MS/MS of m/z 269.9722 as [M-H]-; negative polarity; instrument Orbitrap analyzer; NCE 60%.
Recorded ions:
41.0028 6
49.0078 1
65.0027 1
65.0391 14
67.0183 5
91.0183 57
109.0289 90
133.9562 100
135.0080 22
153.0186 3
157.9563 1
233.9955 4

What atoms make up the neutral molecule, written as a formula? C11H7Cl2NO3. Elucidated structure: c1(C(=O)c2c(O)cccc2O)cc(Cl)c(Cl)[nH]1. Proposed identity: Pyoluteorin.
